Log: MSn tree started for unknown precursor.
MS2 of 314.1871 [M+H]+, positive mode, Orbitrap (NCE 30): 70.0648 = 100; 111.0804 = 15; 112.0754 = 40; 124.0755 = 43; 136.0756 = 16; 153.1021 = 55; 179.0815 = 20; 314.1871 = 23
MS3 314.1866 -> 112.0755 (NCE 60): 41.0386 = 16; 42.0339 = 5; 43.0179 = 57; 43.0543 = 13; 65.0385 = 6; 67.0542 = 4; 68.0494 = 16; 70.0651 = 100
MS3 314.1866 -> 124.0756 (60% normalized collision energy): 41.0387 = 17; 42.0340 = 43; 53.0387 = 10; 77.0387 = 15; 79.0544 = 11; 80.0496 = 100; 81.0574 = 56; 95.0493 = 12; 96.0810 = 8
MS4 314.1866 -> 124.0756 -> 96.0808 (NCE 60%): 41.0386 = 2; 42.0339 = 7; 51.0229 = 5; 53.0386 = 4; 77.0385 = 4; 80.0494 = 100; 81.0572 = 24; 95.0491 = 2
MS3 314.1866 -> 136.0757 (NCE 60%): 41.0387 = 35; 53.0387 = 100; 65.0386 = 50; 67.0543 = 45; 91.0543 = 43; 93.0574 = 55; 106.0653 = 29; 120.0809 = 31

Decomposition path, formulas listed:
C18H24N3O2+ -(C12H14N2O)-> C6H10NO+
C18H24N3O2+ -(C11H14N2O)-> C7H10NO+ -(CO)-> C6H10N+
C18H24N3O2+ -(C10H14N2O)-> C8H10NO+
Which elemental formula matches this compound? C18H23N3O2
Suggested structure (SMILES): Cc1cc(C)c(NC(=O)N2CCCC2c2cc(C)no2)c(C)c1
